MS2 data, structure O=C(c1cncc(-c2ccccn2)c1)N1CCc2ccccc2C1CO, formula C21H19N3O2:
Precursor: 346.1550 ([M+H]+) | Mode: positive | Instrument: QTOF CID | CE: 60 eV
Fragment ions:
78.0343 0.07
102.0467 0.05
103.0544 0.08
105.0704 0.15
115.0547 0.09
117.0576 0.17
117.0703 0.07
128.0498 0.17
128.0630 0.05
129.0575 0.39
130.0653 0.50
132.0813 0.84
142.0529 0.33
144.0813 0.10
155.0609 0.83
156.0684 1.00
157.0762 0.87
162.0917 0.06
185.0714 0.09
212.0822 0.09
